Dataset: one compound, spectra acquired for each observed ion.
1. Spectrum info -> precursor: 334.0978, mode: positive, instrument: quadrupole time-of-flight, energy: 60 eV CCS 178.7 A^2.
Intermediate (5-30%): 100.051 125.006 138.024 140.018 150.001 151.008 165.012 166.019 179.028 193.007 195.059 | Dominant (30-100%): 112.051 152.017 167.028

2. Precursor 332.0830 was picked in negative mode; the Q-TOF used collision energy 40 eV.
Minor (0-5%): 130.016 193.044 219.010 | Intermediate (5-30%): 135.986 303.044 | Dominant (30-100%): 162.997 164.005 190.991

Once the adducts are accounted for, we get 333.0905 from 334.0978 as [M+H]+; 333.0903 from 332.0830 as [M-H]-.
What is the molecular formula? C14H15N5O3S. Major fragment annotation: from the [M+H]+ precursor, 179.028 C8H7N2OS+; 167.028 C7H7N2OS+; 152.017 C7H6NOS+; 150.001 C7H4NOS+; 112.051 C4H6N3O+. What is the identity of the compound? N-(6-ethoxy-1,3-benzothiazol-2-yl)-2-(4-methyl-5-oxo-4,5-dihydro-1H-1,2,4-triazol-1-yl)acetamide. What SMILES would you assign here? CCOc1ccc2nc(NC(=O)Cn3ncn(C)c3=O)sc2c1.
